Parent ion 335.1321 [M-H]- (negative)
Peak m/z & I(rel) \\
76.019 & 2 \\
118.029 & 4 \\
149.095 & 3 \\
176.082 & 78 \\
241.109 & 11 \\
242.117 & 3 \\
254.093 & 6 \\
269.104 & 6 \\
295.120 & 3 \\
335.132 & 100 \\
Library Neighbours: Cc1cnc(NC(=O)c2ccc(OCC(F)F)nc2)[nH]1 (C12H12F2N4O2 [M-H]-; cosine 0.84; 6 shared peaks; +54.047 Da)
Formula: C16H18F2N4O2
Precursor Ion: C16H17F2N4O2-
Smiles: O=C(Nc1cc(C2CCCC2)[nH]n1)c1ccc(OCC(F)F)nc1
Instrument: Orbitrap ID-X
Collision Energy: NCE 20/45/60 merged
